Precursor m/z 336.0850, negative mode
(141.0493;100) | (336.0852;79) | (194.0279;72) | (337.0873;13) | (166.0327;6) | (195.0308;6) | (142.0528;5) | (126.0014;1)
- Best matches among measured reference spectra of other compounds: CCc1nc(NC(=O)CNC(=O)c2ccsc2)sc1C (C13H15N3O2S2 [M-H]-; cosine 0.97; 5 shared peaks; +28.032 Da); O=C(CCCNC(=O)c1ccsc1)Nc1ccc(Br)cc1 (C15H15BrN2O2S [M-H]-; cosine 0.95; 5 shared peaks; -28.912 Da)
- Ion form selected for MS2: [M-H]-
- Monoisotopic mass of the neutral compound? 337.0919
- Candidate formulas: C7H12F5N7O3 (+0.3 ppm), C15H19N3O2S2 (+1.2 ppm), C13H20ClNO7 (-1.6 ppm), C12H20FN3O3S2 (-2.2 ppm); 81 CHNOPSFCl formulas within 10 ppm
- Composition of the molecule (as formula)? C15H19N3O2S2
- State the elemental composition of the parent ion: C15H18N3O2S2-
- What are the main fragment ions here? 194.0279 C9H8NO2S-; 166.0327 C8H8NOS-; 141.0493 C6H9N2S-
- Annotation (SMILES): CCc1nc(NC(=O)CCCNC(=O)c2ccsc2)sc1C
- Instrument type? Bruker timsTOF Pro 2
- Energy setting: 20 eV
- Collision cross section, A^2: 178.5
